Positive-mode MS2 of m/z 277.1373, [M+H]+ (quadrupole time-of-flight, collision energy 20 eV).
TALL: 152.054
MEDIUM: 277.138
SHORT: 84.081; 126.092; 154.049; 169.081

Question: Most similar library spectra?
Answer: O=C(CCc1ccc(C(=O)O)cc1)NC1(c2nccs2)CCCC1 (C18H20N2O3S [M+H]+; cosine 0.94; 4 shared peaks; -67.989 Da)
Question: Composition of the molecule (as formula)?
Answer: C15H20N2OS
Question: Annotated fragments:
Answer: 169.081 C8H13N2S+, 152.054 C8H10NS+, 126.092 C7H12NO+
Question: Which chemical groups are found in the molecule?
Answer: amide, thiazole
Question: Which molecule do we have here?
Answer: 2-(cyclopent-2-en-1-yl)-N-[1-(1,3-thiazol-2-yl)cyclopentyl]acetamide
Question: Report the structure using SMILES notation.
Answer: O=C(CC1C=CCC1)NC1(c2nccs2)CCCC1
